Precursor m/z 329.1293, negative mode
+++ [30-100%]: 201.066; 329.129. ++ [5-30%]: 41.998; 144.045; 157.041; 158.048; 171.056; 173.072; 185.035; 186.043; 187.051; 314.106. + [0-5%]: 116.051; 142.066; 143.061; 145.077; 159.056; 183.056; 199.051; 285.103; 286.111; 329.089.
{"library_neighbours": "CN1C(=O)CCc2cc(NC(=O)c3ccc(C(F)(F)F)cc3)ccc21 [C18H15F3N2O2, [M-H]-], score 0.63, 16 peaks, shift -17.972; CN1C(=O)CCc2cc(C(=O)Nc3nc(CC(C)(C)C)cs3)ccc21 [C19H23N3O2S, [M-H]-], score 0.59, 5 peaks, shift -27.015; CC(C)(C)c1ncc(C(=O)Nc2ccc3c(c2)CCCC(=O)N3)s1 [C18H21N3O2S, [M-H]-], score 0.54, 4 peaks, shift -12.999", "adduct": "[M-H]-", "formula": "C21H18N2O2", "diagnostic_ions": "41.998 = cyanate", "smiles": "c12ccccc1cccc2C(=O)Nc1ccc2c(c1)CCC(=O)N2C", "instrument": "Orbitrap ID-X, MSn scans merged into one pseudo-MS2", "collision_energy": "NCE 20/40/45/60 merged"}
